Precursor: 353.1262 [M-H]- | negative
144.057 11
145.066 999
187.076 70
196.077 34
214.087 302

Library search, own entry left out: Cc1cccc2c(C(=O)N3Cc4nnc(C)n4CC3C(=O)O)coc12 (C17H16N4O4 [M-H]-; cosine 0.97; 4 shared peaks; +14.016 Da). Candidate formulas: C12H24Cl2N6O2 (-0.9 ppm), C18H18N4O4 (+1.9 ppm), C15H19F5N2O2 (-9.0 ppm), C15H28Cl2N2OS (+10.0 ppm); 75 CHNOPSFCl formulas within 10 ppm. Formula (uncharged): C18H18N4O4. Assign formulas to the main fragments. 214.087 C13H12NO2-, 196.077 C13H10NO-, 187.076 C12H11O2-, 145.066 C10H9O-. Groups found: carboxylic acid, amide, benzene ring, furan. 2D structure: c1oc2cc(C)c(C)cc2c1C(=O)N1Cc2nnc(C)n2CC1C(=O)O. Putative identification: 7-(5,6-dimethyl-1-benzofuran-3-carbonyl)-3-methyl-5H,6H,7H,8H-[1,2,4]triazolo[4,3-a]pyrazine-6-carboxylic acid. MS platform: Bruker timsTOF Pro 2. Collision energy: 40 eV. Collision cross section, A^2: 200.7.
